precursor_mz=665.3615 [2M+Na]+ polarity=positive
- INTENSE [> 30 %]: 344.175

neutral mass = 321.1853
formula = C17H24FN3O2
instrument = Bruker timsTOF Pro 2
collision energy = 20 eV
ccs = 253.8
